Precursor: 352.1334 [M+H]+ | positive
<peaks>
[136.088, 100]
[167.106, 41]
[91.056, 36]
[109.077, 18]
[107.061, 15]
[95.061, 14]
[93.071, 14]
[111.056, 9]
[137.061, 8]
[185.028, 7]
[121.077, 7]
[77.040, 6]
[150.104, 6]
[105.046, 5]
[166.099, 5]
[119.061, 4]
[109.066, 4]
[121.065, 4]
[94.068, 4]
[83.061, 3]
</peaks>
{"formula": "C16H21N3O4S", "precursor_ion": "C16H22N3O4S+", "diagnostic_ions": "77.040 = phenyl", "smiles": "COc1ccc(C)cc1S(=O)(=O)N1CCOC(c2cnn(C)c2)C1", "instrument": "Bruker timsTOF Pro 2", "collision_energy": "40 eV", "ccs": "183.2"}
